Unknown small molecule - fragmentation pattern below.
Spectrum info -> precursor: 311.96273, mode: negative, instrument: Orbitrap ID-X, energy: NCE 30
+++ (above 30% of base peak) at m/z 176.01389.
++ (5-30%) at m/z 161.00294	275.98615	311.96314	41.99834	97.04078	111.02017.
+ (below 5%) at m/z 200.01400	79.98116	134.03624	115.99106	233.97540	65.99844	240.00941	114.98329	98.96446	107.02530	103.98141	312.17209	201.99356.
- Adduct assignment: [M-H]-
- Formula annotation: C8H9Cl2N3O4S
- Molecular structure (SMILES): ClC1(Cl)CC1C(=O)NS(=O)(=O)c1c(N)noc1C
